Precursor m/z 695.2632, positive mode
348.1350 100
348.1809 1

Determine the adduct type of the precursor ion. [2M+H]+
Molecular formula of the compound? C20H17N3O3
Instrument: Bruker timsTOF Pro 2
Which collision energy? 20 eV
CCS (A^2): 265.0
